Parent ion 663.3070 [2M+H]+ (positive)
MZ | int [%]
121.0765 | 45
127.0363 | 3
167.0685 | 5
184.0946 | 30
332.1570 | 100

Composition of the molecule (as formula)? C18H19F2N3O. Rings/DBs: 10. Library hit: 4-{3-[(2,4-difluorophenyl)methyl]azetidine-1-carbonyl}-4,5,6,7-tetrahydro-1H-indazole. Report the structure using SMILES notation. O=C(C1CCCc2[nH]ncc21)N1CC(Cc2ccc(F)cc2F)C1. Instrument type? Bruker timsTOF Pro 2. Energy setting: 60 eV. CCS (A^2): 263.4.
